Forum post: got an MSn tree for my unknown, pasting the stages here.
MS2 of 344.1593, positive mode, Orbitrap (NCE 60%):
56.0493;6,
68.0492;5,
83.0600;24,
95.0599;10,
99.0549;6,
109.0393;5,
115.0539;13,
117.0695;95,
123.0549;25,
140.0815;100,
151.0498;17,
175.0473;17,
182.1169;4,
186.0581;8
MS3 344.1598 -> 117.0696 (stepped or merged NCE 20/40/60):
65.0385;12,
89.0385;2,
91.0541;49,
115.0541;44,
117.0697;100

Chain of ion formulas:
C18H22N3O4+ -(C9H13N3O4)-> C9H9+
Question: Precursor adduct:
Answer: [M+H]+
Question: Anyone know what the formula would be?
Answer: C18H21N3O4
Question: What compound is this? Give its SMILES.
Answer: COC(=O)C(Cc1c[nH]n(C)c1=O)NC(=O)C1Cc2ccccc2C1
